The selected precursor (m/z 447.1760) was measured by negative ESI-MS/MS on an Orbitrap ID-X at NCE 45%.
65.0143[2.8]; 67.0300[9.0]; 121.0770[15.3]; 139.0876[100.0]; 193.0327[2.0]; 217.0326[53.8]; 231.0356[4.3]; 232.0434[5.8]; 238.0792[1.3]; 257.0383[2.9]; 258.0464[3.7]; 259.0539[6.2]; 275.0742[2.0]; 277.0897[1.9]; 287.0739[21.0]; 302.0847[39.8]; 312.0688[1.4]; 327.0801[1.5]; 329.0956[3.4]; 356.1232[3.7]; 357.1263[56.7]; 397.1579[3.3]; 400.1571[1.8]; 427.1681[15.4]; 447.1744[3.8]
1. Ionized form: [M-H]-
2. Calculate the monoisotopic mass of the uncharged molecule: 448.1835
3. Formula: C21H23F3N6O2
4. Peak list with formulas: 427.1681 C21H21F2N6O2-; 397.1579 C20H19F2N6O-; 259.0539 C11H5F2N6-
5. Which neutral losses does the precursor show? FH (hydrogen fluoride) to 427.1681
6. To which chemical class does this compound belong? Imidazopyrimidines / Purines and purine derivatives
7. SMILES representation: C1(O)CCC(Nc2ncc3nc(Nc4c(F)cc(F)cc4F)n(C4CCOC4)c3n2)CC1
8. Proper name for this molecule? Tanzisertib
